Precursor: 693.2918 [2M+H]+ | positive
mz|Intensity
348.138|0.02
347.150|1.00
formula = C20H18N4O2
precursor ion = C40H37N8O4+
rdbe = 14
instrument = Bruker timsTOF Pro 2
collision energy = 20 eV
ccs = 287.6
